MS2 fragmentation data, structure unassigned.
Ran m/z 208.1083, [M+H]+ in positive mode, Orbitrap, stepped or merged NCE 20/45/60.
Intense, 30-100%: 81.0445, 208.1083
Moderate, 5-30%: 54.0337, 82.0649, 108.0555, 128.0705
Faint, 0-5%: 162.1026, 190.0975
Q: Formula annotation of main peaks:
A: 82.0649 C5H8N+, 81.0445 C4H5N2+, 54.0337 C3H4N+
Q: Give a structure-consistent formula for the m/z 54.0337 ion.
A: C3H4N+
Q: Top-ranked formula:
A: C10H13N3O2
Q: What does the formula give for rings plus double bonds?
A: 6
Q: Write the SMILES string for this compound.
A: O=C(O)C1CCN(c2cnccn2)CC1
